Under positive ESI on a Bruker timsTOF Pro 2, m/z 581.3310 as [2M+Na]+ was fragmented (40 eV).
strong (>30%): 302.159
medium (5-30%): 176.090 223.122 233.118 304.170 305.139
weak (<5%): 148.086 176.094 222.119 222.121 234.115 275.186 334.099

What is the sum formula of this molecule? C13H21N5O2
Write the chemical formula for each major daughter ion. 302.159 C13H21N5NaO2+; 148.086 C8H10N3+
Proposed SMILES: C12CN(Cc3cc[nH]n3)CCC1N(CCOC)C(=O)N2
